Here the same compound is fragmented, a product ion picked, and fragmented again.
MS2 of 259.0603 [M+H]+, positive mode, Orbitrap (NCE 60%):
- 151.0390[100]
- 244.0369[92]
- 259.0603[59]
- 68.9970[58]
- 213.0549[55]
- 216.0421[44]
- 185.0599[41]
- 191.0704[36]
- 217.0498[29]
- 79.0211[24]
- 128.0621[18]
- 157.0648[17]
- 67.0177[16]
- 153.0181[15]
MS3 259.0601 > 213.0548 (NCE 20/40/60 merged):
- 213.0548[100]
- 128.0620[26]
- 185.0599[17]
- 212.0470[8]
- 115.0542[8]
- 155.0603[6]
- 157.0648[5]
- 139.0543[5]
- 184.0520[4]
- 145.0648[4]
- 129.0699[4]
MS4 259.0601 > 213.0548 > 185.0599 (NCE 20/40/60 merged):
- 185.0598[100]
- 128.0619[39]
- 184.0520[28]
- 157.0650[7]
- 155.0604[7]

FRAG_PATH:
C14H11O5+ -(CH2O2)-> C13H9O3+ -(CO)-> C12H9O2+
formula	C14H10O5
smiles	Cc1cc(O)cc2oc3cc(O)cc(O)c3c(=O)c12
name	Norlichexanthone
reported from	Penicillium griseofulvum, Penicillium concentricum and 1 more
